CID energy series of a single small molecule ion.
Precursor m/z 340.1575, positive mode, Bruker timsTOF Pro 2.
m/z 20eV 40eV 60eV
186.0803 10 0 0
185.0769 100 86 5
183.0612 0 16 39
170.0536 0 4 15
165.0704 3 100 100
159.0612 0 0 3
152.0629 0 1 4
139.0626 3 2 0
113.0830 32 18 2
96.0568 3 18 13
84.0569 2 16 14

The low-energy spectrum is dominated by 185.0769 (C13H10F+), the high-energy spectrum by 165.0704 (C13H9+).
- What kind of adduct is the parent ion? [M+H]+
- Major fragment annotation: 185.0769 C13H10F+, 183.0612 C13H8F+, 165.0704 C13H9+, 113.0830 C4H9N4+, 84.0569 C3H6N3+
- What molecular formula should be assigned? C18H18FN5O
- Any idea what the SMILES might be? Cn1ncnc1CNC(=O)NC(c1ccccc1)c1cccc(F)c1
